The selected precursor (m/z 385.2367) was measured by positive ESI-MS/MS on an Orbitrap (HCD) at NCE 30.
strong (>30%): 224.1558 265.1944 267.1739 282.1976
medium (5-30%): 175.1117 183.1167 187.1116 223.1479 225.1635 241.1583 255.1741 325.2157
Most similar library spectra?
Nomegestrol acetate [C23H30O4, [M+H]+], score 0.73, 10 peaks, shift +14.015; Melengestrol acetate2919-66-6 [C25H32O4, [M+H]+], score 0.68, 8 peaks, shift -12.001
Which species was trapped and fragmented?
[M+H]+
If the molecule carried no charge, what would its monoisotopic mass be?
384.2301
Candidate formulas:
C19H33ClN4O2 (+0.6 ppm), C22H34F2OS (-1.1 ppm), C24H32O4 (-1.7 ppm); 26 CHNOPSFCl formulas within 5 ppm
What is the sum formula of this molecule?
C24H32O4
Which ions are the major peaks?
282.1976 C20H26O+, 267.1739 C19H23O+, 224.1558 C17H20+
State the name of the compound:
Megestrol acetate
Structure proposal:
C12=CC(=O)CCC1(C)C1CCC3(C)C(CCC3(OC(C)=O)C(C)=O)C1C=C2C
